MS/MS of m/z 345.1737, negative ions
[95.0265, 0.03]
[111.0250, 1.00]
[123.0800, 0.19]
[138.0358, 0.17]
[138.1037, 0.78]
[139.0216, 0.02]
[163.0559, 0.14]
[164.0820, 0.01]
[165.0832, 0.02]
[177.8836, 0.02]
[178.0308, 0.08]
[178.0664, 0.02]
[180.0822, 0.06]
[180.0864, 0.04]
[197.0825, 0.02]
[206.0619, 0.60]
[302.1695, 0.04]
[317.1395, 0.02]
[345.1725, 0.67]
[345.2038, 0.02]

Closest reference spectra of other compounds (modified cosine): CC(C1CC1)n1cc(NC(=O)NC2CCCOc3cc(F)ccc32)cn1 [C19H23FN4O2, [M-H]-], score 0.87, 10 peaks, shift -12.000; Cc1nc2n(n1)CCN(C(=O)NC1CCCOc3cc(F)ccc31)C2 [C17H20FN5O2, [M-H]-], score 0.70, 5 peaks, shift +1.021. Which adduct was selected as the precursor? [M-H]-. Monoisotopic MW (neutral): 346.1805. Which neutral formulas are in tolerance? C18H23FN4O2 (+1.4 ppm), C13H29F2N2O4P (-6.7 ppm), C10H24F2N6O5 (+9.7 ppm), C9H27ClN8O4 (-9.8 ppm); 45 CHNOPSFCl formulas within 10 ppm. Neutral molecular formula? C18H23FN4O2. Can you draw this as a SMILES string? CC(C)c1nn(C)cc1NC(=O)NC1CCCOc2cc(F)ccc21. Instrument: Bruker timsTOF Pro 2. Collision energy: 20/40/60 eV combined. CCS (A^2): 191.1.
